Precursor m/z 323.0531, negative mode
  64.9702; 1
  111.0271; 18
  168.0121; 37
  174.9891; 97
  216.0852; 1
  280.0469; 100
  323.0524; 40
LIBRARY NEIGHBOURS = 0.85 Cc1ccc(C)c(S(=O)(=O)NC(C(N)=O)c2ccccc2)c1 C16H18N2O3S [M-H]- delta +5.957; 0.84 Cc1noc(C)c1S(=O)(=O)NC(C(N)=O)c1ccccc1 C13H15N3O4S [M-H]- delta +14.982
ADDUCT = [M-H]-
FORMULA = C14H16N2O3S2
FRAGMENTS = 280.0469 C13H14NO2S2-, 174.9891 C6H7O2S2-, 168.0121 C7H6NO2S-, 111.0271 C6H7S-
SMILES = Cc1cc(S(=O)(=O)NC(C(N)=O)c2ccccc2)c(C)s1
INSTRUMENT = Bruker timsTOF Pro 2
COLLISION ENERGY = 20 eV
CCS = 169.7
